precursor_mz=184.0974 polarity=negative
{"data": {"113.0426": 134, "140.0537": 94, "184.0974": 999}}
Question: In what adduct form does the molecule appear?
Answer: [M-H]-
Question: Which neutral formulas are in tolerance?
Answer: C9H15NO3 (-2.8 ppm)
Question: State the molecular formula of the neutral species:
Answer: C9H15NO3
Question: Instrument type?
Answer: Orbitrap ID-X
Question: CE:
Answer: stepped or merged NCE 20/30/60
